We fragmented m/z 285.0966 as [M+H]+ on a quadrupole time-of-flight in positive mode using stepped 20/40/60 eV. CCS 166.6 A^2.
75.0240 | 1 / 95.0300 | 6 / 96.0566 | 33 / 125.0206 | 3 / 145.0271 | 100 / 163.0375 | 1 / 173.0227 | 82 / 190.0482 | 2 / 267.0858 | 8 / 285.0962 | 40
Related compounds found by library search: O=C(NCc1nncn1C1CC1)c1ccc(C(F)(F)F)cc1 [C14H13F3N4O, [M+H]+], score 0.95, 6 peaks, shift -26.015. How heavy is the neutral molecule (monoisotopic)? 284.0885. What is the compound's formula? C12H11F3N4O. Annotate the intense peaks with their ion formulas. 267.0858 C12H10F3N4+, 173.0227 C8H4F3O+, 145.0271 C7H4F3+. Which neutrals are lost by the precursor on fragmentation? H2O (water) to 267.0858. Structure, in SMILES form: Cc1nc(CNC(=O)c2ccc(C(F)(F)F)cc2)n[nH]1. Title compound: N-[(5-methyl-1H-1,2,4-triazol-3-yl)methyl]-4-(trifluoromethyl)benzamide.
